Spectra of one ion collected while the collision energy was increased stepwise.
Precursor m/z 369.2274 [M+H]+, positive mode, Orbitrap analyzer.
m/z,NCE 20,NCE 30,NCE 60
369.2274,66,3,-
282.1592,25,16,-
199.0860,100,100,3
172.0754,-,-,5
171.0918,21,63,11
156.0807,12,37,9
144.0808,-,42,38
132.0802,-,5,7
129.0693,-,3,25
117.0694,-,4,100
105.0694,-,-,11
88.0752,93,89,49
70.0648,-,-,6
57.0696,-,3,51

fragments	282.1592 C17H20N3O+, 171.0918 C11H11N2+, 156.0807 C11H10N+, 144.0808 C10H10N+, 129.0693 C10H9+, 117.0694 C9H9+, 105.0694 C8H9+, 88.0752 C4H10NO+
formula	C21H28N4O2
smiles	c1cc(C)ccc1C(CNc1oc(C(C)(C)C)nc1C#N)N1CCOCC1
